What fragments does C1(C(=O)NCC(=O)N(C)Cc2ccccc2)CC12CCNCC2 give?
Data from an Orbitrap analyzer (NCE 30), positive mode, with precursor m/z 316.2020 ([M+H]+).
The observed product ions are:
strong (>30%): 91.054 112.076 122.096 138.091 179.118
medium (5-30%): 56.049 81.070 109.065 110.096 120.081 166.086 167.118 195.113 316.203
weak (<5%): 44.050 68.049
